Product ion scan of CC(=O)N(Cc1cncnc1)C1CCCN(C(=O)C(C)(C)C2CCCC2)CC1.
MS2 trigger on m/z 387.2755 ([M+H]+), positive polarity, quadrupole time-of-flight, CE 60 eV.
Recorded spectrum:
69.070 100 C5H9+
111.117 30 C8H15+
98.097 24 C6H12N+
96.081 3 C6H10N+
67.055 2 C5H7+
81.070 2 C6H9+
